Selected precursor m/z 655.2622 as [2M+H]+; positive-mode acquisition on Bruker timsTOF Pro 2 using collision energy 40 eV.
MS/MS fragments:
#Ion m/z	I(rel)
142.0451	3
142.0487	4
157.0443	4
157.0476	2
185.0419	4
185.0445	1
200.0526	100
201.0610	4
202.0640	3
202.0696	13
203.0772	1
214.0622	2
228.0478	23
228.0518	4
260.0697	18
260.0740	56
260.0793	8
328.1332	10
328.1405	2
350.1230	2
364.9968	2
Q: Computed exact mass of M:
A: 327.1282
Q: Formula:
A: C16H19F2NO4
Q: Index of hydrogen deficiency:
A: 7
Q: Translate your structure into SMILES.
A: COC(=O)C(NC(=O)COC1CCCC1)c1cc(F)ccc1F
